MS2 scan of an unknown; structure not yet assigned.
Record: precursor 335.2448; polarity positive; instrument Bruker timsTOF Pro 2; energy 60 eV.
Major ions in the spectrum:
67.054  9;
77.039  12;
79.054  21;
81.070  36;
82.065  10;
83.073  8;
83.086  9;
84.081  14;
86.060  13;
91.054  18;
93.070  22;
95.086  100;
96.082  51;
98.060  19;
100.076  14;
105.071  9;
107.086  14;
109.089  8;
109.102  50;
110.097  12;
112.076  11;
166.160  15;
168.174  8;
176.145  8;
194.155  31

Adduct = [M+H]+
Formula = C18H30N4O2
Name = N-[3-(3-methyl-1,2,4-oxadiazol-5-yl)propyl]-2-azaspiro[5.6]dodecane-2-carboxamide
Smiles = Cc1noc(CCCNC(=O)N2CCCC3(CCCCCC3)C2)n1
